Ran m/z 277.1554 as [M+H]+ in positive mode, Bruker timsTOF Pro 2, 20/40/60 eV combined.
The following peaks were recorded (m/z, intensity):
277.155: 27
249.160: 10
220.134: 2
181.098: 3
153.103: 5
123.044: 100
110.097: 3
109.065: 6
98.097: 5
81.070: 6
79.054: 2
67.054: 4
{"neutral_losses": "CO (carbon monoxide) to 249.160", "formula": "C15H20N2O3", "smiles": "Cc1cc(C(=O)N2CC(=O)NC3CCCCC32)oc1C"}
